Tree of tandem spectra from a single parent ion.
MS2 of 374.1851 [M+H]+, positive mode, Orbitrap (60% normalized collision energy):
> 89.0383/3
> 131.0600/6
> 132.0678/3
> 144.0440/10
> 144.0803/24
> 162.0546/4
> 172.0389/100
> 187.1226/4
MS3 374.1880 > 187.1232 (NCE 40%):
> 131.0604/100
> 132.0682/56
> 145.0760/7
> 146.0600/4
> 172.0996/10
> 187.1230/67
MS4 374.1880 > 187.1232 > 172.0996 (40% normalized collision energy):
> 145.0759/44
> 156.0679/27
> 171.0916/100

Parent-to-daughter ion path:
C23H24N3O2+ -(C11H9NO2)-> C12H15N2+ -(CH3)-> C11H12N2+
So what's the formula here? C23H23N3O2. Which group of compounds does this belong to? Isoquinolones and derivatives. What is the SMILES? CC(C)n1cc(C(=O)NCCc2c[nH]c3ccccc23)c2ccccc2c1=O.
